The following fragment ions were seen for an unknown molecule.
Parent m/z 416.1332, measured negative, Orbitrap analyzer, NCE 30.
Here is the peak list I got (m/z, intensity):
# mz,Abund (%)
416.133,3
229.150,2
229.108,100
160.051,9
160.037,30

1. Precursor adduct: [M-H]-
2. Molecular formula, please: C20H18F3N5O2
3. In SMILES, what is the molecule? FC(F)(F)c1ccc(NC(=O)N2CCN(c3ccc(-c4ccco4)nn3)CC2)cc1
